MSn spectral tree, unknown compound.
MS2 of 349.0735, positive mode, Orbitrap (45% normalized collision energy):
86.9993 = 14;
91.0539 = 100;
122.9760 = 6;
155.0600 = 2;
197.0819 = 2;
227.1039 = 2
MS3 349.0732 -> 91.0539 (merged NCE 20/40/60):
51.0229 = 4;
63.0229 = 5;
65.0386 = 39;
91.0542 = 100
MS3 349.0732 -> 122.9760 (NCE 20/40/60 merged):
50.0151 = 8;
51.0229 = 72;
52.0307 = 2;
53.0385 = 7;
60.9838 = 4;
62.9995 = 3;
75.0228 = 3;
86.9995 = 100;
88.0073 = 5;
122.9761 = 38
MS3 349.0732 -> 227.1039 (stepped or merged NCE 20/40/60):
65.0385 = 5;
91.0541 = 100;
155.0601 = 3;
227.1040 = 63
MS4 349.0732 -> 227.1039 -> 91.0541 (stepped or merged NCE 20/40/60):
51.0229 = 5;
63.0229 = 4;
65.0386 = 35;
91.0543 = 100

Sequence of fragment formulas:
C15H15Cl2N6+ -(C8H8Cl2N6)-> C7H7+
C15H15Cl2N6+ -(C11H10N6)-> C4H5Cl2+
C15H15Cl2N6+ -(C4H4Cl2)-> C11H11N6+ -(C4H4N6)-> C7H7+
1. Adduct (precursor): [M+H]+
2. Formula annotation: C15H14Cl2N6
3. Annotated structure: ClC1(Cl)CC1CNc1ncnc2c1nnn2Cc1ccccc1
